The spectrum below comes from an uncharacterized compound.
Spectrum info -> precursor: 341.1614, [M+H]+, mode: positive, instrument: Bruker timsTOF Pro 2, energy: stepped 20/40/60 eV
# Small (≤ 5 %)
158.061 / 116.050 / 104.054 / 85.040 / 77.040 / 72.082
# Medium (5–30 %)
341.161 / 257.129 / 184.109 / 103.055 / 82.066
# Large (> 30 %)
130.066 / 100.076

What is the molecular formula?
C18H20N4O3
Identify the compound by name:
4-{3-[(2R,3S)-2-methyl-3-(3-methyl-1,2,4-oxadiazol-5-yl)morpholin-4-yl]-3-oxopropyl}benzonitrile
Annotated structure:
Cc1noc(C2C(C)OCCN2C(=O)CCc2ccc(C#N)cc2)n1
